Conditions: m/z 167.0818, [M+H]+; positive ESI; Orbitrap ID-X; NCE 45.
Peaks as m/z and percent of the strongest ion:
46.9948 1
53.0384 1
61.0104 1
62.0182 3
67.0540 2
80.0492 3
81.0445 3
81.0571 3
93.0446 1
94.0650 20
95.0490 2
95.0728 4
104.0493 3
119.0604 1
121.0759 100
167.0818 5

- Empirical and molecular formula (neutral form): C8H10N2O2
- Precursor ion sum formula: C8H11N2O2+
- Give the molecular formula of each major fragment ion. 121.0759 C7H9N2+, 94.0650 C6H8N+, 81.0445 C4H5N2+, 80.0492 C5H6N+
- Annotated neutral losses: CH2O2 (formic acid (or H2O + CO)) to 121.0759
- Elucidated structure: [nH]1ncc2c1CCCC2C(=O)O
